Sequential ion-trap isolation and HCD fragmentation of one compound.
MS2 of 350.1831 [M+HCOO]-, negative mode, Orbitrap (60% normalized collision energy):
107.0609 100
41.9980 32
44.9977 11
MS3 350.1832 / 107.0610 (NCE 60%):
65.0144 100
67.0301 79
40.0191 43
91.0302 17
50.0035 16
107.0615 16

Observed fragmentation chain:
C16H24N5O4-, minus C10H17N3O4 gives C6H7N2-
Question: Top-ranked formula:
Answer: C15H23N5O2
Question: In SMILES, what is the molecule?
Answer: CNC(=O)CN1CCC(NC(=O)Nc2ccnc(C)c2)CC1
